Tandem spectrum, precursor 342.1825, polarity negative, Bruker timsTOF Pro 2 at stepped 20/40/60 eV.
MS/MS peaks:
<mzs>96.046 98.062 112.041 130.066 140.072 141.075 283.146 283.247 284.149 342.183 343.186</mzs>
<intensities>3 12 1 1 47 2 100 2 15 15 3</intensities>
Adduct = [M-H]-
Formula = C19H25N3O3
Rdbe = 9
Smiles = Cc1cccc2c(CCC(=O)N3CCCC(O)(CC(N)=O)C3)c[nH]c12
